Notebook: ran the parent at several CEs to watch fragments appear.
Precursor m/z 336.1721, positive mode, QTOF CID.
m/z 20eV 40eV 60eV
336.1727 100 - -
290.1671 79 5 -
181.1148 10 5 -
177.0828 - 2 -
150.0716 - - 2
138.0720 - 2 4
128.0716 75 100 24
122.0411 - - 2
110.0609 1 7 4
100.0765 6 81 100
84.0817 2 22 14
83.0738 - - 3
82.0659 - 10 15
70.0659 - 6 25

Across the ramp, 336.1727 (C17H23FN3O3+) is the base peak at the low end and 100.0765 (C5H10NO+) at the high end.
{"adduct": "[M+H]+", "fragments": "290.1671 C16H21FN3O+; 181.1148 C10H14FN2+; 128.0716 C6H10NO2+; 100.0765 C5H10NO+; 84.0817 C5H10N+; 82.0659 C5H8N+; 70.0659 C4H8N+", "formula": "C17H22FN3O3", "smiles": "O=C(O)C1CCCN1CC(=O)N1CCN(c2ccc(F)cc2)CC1"}
